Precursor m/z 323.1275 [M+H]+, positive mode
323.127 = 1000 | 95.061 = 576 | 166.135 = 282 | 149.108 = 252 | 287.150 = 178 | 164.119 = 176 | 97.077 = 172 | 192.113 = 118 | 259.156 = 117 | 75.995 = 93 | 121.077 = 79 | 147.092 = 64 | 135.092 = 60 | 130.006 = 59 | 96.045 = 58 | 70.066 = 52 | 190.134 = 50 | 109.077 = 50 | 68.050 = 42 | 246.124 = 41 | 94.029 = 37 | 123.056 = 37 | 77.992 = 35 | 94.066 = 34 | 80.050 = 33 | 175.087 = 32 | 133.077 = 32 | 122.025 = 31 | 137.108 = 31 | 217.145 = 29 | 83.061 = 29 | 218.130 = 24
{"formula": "C15H19ClN4O2", "neutral_losses": "ClH (hydrogen chloride) to 287.150", "smiles": "O=C(Cc1c(C)noc1Cl)N1CCCC(c2ccn(C)n2)C1", "instrument": "Bruker timsTOF Pro 2", "collision_energy": "stepped 20/40/60 eV", "ccs": "164.8"}
